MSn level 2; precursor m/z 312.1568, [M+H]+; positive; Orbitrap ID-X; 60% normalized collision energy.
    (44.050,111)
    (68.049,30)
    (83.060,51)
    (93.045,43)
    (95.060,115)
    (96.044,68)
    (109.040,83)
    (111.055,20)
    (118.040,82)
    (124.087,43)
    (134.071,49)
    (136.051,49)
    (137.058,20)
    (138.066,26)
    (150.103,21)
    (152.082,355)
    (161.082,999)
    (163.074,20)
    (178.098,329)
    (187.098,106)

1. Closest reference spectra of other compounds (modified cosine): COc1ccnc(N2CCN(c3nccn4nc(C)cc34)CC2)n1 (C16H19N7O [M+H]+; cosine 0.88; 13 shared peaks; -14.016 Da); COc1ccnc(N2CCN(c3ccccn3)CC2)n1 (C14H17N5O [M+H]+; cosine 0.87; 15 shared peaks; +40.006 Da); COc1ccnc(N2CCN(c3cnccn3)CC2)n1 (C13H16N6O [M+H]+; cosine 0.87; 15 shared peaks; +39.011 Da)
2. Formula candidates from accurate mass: C15H17N7O (+0.2 ppm), C11H22FN3O6 (+0.8 ppm), C14H30ClNS2 (-4.2 ppm); 16 CHNOPSFCl formulas within 5 ppm
3. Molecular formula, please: C15H17N7O
4. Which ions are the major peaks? 178.098 C9H12N3O+, 161.082 C8H9N4+, 152.082 C7H10N3O+
5. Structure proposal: COc1ccnc(N2CCN(c3ncnc4[nH]ccc34)CC2)n1
